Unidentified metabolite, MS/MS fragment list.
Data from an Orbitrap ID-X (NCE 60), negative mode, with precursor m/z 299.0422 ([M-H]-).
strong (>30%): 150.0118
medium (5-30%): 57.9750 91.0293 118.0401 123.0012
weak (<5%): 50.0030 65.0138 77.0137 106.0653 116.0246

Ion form [M-H]-; neutral M computed as 299.0422 + 1.0073 = 300.0495.
Entry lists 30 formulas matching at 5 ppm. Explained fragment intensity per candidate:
C11H10F2N4O2S +0.7 ppm, 100%
C14H12N4S2 -2.9 ppm, 100%
C14H9FN4OS +4.6 ppm, 100%
Result: C14H12N4S2 (-2.9 ppm, RDBE 11). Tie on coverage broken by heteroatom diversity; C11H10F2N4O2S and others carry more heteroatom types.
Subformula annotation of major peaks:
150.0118 C6H4N3S-, loss of C8H7NS
57.9750 CNS-, loss of C13H11N3S
Annotation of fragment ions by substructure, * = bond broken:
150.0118 *Nc1ccc2nsnc2c1
Assigned: 1-(2,1,3-benzothiadiazol-5-yl)-3-(4-methylphenyl)thiourea / C14H12N4S2 / Cc1ccc(NC(=S)Nc2ccc3nsnc3c2)cc1
